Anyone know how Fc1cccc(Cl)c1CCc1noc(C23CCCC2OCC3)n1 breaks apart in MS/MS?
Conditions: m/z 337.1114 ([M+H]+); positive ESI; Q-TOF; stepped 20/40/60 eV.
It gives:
77.0395[0.35]
83.0863[0.66] C6H11+
93.0704[0.39] C7H9+
111.0809[1.00] C7H11O+
139.0758[0.55]
182.0173[0.44]
205.0171[0.65]
337.1122[0.55] C17H19ClFN2O2+
